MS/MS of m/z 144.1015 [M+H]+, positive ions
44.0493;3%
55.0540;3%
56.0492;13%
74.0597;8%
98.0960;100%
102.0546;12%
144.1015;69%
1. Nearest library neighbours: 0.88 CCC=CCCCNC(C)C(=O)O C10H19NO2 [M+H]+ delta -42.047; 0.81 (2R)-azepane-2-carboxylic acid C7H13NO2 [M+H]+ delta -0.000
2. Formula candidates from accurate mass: C7H13NO2 (-2.8 ppm)
3. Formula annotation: C7H13NO2
4. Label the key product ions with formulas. 102.0546 C4H8NO2+; 98.0960 C6H12N+; 56.0492 C3H6N+
5. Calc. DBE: 2
6. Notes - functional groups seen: carboxylic acid; tertiary amine
7. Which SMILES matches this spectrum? CC1CN(C(C)C(=O)O)C1
8. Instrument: Orbitrap ID-X
9. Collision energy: NCE 20
